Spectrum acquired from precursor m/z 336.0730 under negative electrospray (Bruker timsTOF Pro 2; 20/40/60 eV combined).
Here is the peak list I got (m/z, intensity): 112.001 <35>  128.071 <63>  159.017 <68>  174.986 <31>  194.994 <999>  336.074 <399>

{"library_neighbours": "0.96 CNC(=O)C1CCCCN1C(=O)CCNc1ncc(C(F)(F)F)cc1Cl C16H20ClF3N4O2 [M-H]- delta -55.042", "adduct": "[M-H]-", "formula": "C13H15ClF3N3O2", "precursor_ion": "C13H14ClF3N3O2-", "smiles": "O=C(CCNc1ncc(C(F)(F)F)cc1Cl)N1CCOCC1", "name": "3-{[3-chloro-5-(trifluoromethyl)pyridin-2-yl]amino}-1-(morpholin-4-yl)propan-1-one"}
